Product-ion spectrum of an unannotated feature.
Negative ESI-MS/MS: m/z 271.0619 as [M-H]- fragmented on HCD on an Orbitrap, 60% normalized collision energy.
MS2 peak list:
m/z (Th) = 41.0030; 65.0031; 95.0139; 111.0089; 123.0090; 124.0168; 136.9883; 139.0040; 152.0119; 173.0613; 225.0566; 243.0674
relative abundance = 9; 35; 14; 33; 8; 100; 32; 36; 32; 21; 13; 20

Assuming [M-H]-, what neutral mass results? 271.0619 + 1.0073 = 272.0692 Da.
Neutral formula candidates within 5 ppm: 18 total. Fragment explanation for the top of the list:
C10H15F3O3S -0.8 ppm, 92%
C12H13FO6 -1.6 ppm, 96%
C15H12O5 +2.6 ppm, 100%
C13H14F2O2S +3.4 ppm, 100%
Equal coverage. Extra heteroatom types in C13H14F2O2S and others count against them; C15H12O5 stands (+2.6 ppm, RDBE 10).
Breaking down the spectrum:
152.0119 C7H4O4-, loss of C8H7O
139.0040 C6H3O4-, loss of C9H8O
136.9883 C6HO4-, loss of C9H10O
124.0168 C6H4O3-, loss of C9H7O2
111.0089 C5H3O3-, loss of C10H8O2
Structural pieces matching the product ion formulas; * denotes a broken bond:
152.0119 *C(=O)c1c(*)cc(O)c(O)c1O
139.0040 *Oc1cc(O)c(O)c(O)c1*
136.9883 *Oc1cc(O)c(O)c(O)c1*
124.0168 *c1cc(O)c(O)c(O)c1*
The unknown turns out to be (2S)-dihydrobaicalein; its formula is C15H12O5 and its SMILES is O=C1CC(c2ccccc2)Oc2cc(O)c(O)c(O)c21.
Biosynthetic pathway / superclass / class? Shikimates and Phenylpropanoids > Flavonoids
Anyone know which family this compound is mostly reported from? Rhytismataceae
